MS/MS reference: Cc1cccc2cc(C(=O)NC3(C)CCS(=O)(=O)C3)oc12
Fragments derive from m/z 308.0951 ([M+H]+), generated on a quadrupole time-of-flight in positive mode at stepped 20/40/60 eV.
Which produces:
159.0445:999 103.0545:338 176.0711:119 308.0957:108 77.0387:80 105.0702:43 133.0322:33 133.0652:24
CCS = 169.6
